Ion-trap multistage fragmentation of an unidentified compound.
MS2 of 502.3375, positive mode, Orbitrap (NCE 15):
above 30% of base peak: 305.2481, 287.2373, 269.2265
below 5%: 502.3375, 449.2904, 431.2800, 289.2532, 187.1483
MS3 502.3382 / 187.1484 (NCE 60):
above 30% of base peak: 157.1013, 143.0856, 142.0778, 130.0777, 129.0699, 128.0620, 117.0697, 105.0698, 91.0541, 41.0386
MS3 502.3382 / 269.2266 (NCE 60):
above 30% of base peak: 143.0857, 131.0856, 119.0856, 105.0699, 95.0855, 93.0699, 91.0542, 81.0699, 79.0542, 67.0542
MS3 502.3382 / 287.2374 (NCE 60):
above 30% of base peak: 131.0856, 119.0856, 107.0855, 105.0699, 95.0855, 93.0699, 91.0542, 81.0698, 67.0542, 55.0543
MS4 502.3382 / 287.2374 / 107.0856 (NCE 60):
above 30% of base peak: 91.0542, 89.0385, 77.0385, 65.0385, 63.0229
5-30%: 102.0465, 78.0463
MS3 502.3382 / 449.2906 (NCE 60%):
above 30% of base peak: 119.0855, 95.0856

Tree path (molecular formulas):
C26H48NO8+, minus C12H29NO8 gives C14H19+
C26H48NO8+, minus C6H19NO8 gives C20H29+
C26H48NO8+, minus C6H17NO7 gives C20H31O+, minus C12H20O gives C8H11+
C26H48NO8+, minus H7NO2 gives C26H41O6+
adduct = [M+NH4]+
formula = C26H44O8
smiles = C=C1C(OC2OC(CO)C(O)C(O)C2O)CC2C(C)(C)C(O)CCC2(C)C1CCC(C)=CCO
reported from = Acanthospermum hispidum
